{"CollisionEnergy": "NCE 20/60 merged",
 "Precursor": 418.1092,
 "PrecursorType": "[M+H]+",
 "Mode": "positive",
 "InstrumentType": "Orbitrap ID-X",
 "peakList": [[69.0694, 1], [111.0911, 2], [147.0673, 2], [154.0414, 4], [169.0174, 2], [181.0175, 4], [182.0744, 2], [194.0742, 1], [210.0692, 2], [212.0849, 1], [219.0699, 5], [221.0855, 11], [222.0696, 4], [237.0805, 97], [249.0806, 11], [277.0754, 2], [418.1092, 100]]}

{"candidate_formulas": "C19H20ClN5O2S (-1.7 ppm), C13H22Cl2F5N3O2 (+2.4 ppm), C15H26F2NO4PS2 (+2.5 ppm), C14H14F3N7O5 (+2.6 ppm), C24H19NO4S (-3.7 ppm); 102 CHNOPSFCl formulas within 5 ppm", "formula": "C19H20ClN5O2S", "fragments": "249.0806 C11H13N4OS+; 237.0805 C10H13N4OS+; 221.0855 C10H13N4S+", "rdbe": "12", "smiles": "Cc1ccc(Cl)cc1NC(=O)Cn1cnc2nc(N3CCCCC3)sc2c1=O"}
